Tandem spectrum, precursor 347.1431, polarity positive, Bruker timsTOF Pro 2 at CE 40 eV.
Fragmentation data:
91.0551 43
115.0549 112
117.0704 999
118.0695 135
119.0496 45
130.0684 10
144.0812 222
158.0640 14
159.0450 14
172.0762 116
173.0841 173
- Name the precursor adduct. [M+H]+
- Theoretical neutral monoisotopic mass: 346.1351
- Precursor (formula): C18H23N2O3S+
- Formula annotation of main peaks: 173.0841 C11H11NO+; 144.0812 C10H10N+; 118.0695 C5H12NS+
- Formula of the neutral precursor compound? C18H22N2O3S
- how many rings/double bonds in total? 9
- Substructures: amide; benzene ring
- Structure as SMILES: Cc1ccc(-c2nc(CS(=O)CC(=O)NC3CCCC3)co2)cc1
- Name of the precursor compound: N-cyclopentyl-2-{[2-(4-methylphenyl)-1,3-oxazol-4-yl]methanesulfinyl}acetamide
